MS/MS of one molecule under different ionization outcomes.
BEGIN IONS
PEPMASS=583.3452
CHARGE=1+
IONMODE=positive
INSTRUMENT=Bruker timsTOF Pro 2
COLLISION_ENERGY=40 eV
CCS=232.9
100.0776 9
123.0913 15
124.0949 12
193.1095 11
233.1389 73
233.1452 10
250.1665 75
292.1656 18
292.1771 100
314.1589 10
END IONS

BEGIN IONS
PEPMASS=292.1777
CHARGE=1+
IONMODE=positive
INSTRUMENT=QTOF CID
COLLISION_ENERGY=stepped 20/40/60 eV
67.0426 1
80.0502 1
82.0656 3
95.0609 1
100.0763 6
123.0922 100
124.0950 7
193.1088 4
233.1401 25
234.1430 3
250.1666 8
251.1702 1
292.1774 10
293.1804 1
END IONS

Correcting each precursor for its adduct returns 291.1690 from 583.3452 as [2M+H]+; 291.1704 from 292.1777 as [M+H]+.
{"formula": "C14H21N5O2", "fragments": "from the [M+H]+ precursor, 250.1666 C12H20N5O+, 233.1401 C12H17N4O+, 193.1088 C9H13N4O+, 123.0922 C7H11N2+, 100.0763 C5H10NO+", "smiles": "c1(C(C)c2nc(C(C)(C)NC(C)=O)no2)c(C)n[nH]c1C"}
